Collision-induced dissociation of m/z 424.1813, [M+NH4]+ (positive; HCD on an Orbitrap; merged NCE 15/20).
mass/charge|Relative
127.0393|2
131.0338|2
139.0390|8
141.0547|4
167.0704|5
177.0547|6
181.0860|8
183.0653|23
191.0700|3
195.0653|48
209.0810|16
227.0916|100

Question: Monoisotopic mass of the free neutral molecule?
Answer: 406.1475
Question: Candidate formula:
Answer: C17H26O11
Question: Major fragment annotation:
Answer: 227.0916 C11H15O5+, 195.0653 C10H11O4+, 183.0653 C9H11O4+
Question: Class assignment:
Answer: Carbohydrates and carbohydrate conjugates
Question: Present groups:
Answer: ester; alcohol; methoxy; glycoside
Question: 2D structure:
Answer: COC(=O)C1=COC(OC2OC(CO)C(O)C(O)C2O)C2C(C)OC(O)CC12
Question: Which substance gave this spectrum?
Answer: Morroniside
Question: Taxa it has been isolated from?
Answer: Lonicera tatarica, Lonicera japonica, Cornus officinalis, among others
